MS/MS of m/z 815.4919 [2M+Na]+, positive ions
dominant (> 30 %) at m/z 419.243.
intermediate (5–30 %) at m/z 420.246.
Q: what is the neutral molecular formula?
C23H32N4O2
Assigned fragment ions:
419.243 C23H32N4NaO2+
Instrument:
Bruker timsTOF Pro 2
Which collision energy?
60 eV
CCS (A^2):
285.4
